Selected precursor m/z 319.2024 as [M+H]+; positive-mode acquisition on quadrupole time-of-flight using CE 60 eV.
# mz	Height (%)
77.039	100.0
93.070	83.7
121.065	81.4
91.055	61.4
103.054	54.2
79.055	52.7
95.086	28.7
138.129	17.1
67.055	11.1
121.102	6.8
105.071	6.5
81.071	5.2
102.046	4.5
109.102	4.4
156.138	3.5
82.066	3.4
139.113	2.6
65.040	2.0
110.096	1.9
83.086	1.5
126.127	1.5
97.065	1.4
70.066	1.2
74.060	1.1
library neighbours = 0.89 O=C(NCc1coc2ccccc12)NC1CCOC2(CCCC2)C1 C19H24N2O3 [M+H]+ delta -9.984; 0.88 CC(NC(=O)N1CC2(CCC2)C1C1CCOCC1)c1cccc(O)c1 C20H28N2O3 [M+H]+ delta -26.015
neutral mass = 318.1943
candidate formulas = C15H27FN2O4 (-1.1 ppm), C18H26N2O3 (+2.5 ppm), C17H31ClO3 (-3.3 ppm), C12H27N6O2P (+5.7 ppm); 17 CHNOPSFCl formulas within 10 ppm
formula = C18H26N2O3
fragments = 121.065 C8H9O+; 103.054 C8H7+; 93.070 C7H9+; 91.055 C7H7+; 77.039 C6H5+
smiles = CC(NC(=O)NC1CCOC12CCCCC2)c1cccc(O)c1
